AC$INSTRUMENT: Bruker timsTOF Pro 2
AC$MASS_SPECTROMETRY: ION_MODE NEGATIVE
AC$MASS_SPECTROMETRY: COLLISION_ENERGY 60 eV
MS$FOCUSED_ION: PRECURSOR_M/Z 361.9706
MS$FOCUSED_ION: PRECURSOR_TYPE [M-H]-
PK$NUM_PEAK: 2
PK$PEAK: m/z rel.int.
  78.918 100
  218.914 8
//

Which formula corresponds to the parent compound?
C12H14BrNO5S
Informative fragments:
78.918 = bromide
Which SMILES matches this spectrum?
O(C)C1(C(=O)O)CCN(S(=O)(=O)c2cccc(Br)c2)C1
